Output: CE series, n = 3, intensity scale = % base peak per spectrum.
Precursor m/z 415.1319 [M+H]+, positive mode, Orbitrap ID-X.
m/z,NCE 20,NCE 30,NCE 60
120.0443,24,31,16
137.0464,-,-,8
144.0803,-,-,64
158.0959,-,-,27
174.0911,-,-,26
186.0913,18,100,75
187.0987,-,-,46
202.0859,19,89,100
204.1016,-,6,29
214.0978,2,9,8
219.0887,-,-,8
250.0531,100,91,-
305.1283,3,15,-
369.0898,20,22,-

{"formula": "C21H22N2O5S", "smiles": "CCOC(=O)c1ccccc1NS(=O)(=O)c1cc2c3c(c1)CCC(=O)N3CCC2"}
